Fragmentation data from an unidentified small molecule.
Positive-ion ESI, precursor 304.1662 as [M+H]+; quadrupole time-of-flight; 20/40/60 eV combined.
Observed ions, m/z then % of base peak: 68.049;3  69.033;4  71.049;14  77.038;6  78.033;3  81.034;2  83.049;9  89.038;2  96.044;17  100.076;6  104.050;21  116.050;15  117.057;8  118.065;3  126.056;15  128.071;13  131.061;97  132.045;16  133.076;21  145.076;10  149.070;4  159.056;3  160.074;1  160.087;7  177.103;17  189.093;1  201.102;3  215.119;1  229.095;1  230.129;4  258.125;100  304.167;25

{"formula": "C16H21N3O3", "smiles": "CCOCc1ccccc1-c1noc(C2OCCC2CN)n1"}
